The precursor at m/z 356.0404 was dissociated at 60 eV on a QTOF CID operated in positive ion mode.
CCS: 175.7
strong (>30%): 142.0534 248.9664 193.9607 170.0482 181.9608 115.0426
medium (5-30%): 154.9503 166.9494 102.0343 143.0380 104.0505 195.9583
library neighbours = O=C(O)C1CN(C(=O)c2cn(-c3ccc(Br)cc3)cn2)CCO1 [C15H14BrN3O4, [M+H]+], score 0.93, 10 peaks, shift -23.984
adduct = [M+H]+
neutral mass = 355.0320
formula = C17H14BrN3O
fragments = 248.9664 C10H6BrN2O+, 170.0482 C10H6N2O+, 154.9503 C6H4Br+, 142.0534 C9H6N2+, 115.0426 C8H5N+, 104.0505 C7H6N+, 102.0343 C7H4N+
smiles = c1cc(-n2cnc(C(=O)N(C)c3ccccc3)c2)ccc1Br
